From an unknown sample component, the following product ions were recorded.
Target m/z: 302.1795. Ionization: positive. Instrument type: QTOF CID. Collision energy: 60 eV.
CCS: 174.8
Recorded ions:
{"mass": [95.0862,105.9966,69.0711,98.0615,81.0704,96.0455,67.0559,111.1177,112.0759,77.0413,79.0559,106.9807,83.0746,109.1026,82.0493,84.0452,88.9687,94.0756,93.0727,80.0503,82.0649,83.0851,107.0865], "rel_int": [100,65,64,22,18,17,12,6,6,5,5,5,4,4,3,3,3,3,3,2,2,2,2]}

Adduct [M+H]+ -> M = 302.1795 - 1.0073 = 301.1722 Da
How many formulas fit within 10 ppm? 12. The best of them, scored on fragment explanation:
C13H21F2N5O +2.7 ppm, 78%
C15H27NO3S +3.5 ppm, 98%
C13H24FN5S -4.7 ppm, 66%
C12H23N5O4 -9.2 ppm, 76%
Under C15H27NO3S, m/z 106.9807 reads as C2H3O3S+; under C13H21F2N5O it has no valid formula.
Preferred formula C15H27NO3S -- +3.5 ppm, RDBE 3, strongest fragment support.
The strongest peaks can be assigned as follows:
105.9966 C2H4NO2S+, loss of C13H24O
98.0615 C5H8NO+, loss of C10H20O2S
95.0862 C7H11+, loss of C8H17NO3S
81.0704 C6H9+, loss of C9H19NO3S
69.0711 C5H9+, loss of C10H19NO3S
Parts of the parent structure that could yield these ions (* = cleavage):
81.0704 *CC(C)CC(*)C
69.0711 *C1CCCC1
Verdict: 2-(cyclopentanesulfonyl)-N-(2,4-dimethylcyclohexyl)acetamide, formula C15H27NO3S, SMILES CC1CCC(NC(=O)CS(=O)(=O)C2CCCC2)C(C)C1.
